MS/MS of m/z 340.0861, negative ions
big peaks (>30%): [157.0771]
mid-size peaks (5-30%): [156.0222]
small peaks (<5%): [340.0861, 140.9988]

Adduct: [M-H]-
Candidate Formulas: C18H16ClN3O2 (+0.8 ppm), C11H16ClN9S (-1.2 ppm), C10H19F4NO5S (+4.0 ppm); 38 CHNOPSFCl formulas within 5 ppm
Formula: C18H16ClN3O2
Fragments: 157.0771 C10H9N2-; 156.0222 C7H7ClNO-
Class: Organoheterocyclic compounds / Quinolines and derivatives
Smiles: COc1ccc(Cl)cc1NC(=O)Nc1cc(C)nc2ccccc12
Instrument: Orbitrap ID-X
Collision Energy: NCE 15
